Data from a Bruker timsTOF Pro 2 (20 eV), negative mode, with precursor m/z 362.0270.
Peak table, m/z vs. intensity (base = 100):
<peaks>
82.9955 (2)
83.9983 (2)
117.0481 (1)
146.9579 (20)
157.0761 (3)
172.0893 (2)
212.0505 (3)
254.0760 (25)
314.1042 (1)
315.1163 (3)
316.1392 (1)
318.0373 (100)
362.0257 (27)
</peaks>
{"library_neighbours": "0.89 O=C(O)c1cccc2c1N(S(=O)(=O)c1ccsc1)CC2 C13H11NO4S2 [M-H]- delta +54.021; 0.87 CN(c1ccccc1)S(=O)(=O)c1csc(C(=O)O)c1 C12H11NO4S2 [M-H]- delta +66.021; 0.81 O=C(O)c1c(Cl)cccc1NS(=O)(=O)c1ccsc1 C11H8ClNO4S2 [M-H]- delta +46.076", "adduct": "[M-H]-", "neutral_mass": "363.0347", "formula": "C15H13N3O4S2", "neutral_losses": "CO2 (carbon dioxide) to 318.0373", "groups": "carboxylic acid; sulfonamide; benzene ring; thiophene; pyrazole", "smiles": "Cc1cc(NS(=O)(=O)c2ccc(C(=O)O)s2)nn1-c1ccccc1"}
